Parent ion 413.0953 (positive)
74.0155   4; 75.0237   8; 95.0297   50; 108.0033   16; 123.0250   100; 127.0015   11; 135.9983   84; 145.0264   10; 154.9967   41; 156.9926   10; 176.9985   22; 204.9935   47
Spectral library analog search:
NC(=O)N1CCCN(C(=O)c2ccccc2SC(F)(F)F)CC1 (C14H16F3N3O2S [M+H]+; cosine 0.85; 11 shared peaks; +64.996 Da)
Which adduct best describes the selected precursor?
[M+H]+
Theoretical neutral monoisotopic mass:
412.0869
Candidate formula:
C19H16F4N2O2S
Lost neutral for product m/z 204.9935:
C11H13FN2O
SMILES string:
O=C(c1ccccc1F)N1CCN(C(=O)c2ccccc2SC(F)(F)F)CC1
Instrument:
Bruker timsTOF Pro 2
Collision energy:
60 eV
Collision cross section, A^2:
186.7
